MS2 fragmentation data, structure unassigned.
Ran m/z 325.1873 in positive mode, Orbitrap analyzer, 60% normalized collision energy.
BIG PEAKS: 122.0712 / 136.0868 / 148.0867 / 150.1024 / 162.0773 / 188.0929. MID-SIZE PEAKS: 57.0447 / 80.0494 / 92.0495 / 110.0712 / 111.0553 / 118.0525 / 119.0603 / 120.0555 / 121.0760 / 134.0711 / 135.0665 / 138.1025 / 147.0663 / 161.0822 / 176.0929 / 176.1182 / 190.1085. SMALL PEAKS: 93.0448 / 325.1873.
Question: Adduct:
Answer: [M+H]+
Question: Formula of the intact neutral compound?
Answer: C16H20N8
Question: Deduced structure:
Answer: Cc1ccnc(N2CCCN(c3ccc4nnc(C)n4n3)CC2)n1
